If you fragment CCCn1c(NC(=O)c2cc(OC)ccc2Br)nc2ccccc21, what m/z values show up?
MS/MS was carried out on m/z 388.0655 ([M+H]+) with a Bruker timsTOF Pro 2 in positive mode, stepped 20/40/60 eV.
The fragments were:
above 30% of base peak: 212.955 [C8H6BrO2+]	388.067 [C18H19BrN3O2+]	78.047 [C6H6+]	184.960 [C7H6BrO+]
5-30%: 169.937	154.950 [C6H4Br+]	77.039 [C6H5+]
below 5%: 290.129 [C18H16N3O+]	370.054 [C18H17BrN3O+]	135.053	177.103	156.965 [C6H6Br+]
